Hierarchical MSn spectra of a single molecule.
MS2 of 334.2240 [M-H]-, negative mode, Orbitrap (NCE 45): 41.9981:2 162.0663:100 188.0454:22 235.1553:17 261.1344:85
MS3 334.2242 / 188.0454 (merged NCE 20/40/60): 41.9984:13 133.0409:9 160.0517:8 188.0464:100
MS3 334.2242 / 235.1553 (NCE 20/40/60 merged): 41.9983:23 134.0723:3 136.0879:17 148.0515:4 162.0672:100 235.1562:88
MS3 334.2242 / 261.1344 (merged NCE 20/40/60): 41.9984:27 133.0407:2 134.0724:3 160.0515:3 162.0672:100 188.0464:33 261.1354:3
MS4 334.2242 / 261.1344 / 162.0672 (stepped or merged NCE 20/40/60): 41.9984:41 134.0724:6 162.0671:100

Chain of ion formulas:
C17H28N5O2-, minus C8H22N2 gives C9H6N3O2-
C17H28N5O2-, minus C5H9NO gives C12H19N4O-
C17H28N5O2-, minus C4H11N gives C13H17N4O2-, minus C5H9NO gives C8H8N3O-
State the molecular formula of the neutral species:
C17H29N5O2
Identify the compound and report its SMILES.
CCN(CC)C(=O)Nc1cc(NC(=O)N(CC)CC)c(C)nc1C
